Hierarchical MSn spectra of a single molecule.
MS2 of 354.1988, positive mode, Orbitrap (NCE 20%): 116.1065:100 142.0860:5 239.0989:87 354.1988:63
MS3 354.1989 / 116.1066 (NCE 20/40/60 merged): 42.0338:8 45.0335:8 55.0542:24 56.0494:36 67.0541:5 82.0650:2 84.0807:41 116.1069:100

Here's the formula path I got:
C18H26F2N3O2+, minus C12H12F2N2O gives C6H14NO+
Adduct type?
[M+H]+
What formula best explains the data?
C18H25F2N3O2
Structural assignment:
COCC1CCN(C(=O)NC2CCN(C)C2c2ccc(F)c(F)c2)C1
Chemical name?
N-[2-(3,4-difluorophenyl)-1-methylpyrrolidin-3-yl]-3-(methoxymethyl)pyrrolidine-1-carboxamide
